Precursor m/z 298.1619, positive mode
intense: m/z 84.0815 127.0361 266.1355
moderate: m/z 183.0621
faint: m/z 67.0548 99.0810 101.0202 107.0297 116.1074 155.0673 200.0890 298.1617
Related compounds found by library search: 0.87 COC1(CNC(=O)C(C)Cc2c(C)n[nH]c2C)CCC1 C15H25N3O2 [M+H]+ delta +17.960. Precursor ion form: [M+H]+. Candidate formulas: C11H27N3O2S2 (+0.5 ppm), C16H21F2NO2 (+2.0 ppm), C13H28ClNO2S (+5.7 ppm), C10H24ClN5O3 (-7.2 ppm), C11H24FN3O3S (+8.0 ppm); 19 CHNOPSFCl formulas within 10 ppm. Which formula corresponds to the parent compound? C16H21F2NO2. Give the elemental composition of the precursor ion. C16H22F2NO2+. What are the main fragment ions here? 266.1355 C15H18F2NO+; 200.0890 C10H12F2NO+; 183.0621 C10H9F2O+; 155.0673 C9H9F2+; 127.0361 C7H5F2+; 116.1074 C6H14NO+; 84.0815 C5H10N+. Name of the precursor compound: 4-(2,5-difluorophenyl)-N-[(1R,2S)-2-(methoxymethyl)cyclobutyl]butanamide. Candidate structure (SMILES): COCC1CCC1NC(=O)CCCc1cc(F)ccc1F. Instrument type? Bruker timsTOF Pro 2. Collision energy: stepped 20/40/60 eV. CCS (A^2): 164.4.
